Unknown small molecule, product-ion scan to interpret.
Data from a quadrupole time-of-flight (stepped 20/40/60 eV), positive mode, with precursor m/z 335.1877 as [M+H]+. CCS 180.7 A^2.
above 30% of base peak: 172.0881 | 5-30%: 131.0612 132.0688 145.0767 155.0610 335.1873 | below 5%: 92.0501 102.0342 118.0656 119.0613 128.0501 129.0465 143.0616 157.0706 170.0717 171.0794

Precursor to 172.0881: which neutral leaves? C10H13NO
Top-ranked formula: C20H22N4O
rdbe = 12
Structure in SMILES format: Cc1cc(C)c(NC(=O)CNc2ccccc2-n2cccn2)c(C)c1
